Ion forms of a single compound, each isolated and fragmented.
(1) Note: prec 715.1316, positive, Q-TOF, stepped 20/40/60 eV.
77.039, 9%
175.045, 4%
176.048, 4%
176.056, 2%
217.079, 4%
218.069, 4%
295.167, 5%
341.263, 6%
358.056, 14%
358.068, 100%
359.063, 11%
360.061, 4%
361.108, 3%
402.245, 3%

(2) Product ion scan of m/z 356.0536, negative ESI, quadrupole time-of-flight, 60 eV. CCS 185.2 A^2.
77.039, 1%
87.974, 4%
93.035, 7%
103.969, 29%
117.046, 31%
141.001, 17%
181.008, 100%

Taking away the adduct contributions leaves 357.0622 from 715.1316 as [2M+H]+; 357.0609 from 356.0536 as [M-H]-.
Give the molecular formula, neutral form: C17H15N3O2S2. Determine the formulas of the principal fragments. from the [M-H]- precursor, 141.001 C6H5O2S-. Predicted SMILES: O=S(=O)(Nc1nnc(C2(c3ccccc3)CC2)s1)c1ccccc1.
